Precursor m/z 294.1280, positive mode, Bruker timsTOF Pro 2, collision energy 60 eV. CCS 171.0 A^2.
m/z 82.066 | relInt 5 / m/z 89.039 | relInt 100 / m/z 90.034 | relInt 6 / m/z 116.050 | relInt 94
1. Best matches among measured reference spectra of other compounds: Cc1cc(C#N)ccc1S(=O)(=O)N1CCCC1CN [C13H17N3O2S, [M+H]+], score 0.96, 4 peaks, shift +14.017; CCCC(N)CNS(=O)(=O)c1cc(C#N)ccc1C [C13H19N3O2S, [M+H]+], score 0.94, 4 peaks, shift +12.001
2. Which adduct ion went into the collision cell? [M+H]+
3. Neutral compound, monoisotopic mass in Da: 293.1198
4. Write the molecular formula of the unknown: C14H19N3O2S
5. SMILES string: Cc1ccc(C#N)cc1S(=O)(=O)N1CCC(NC)CC1
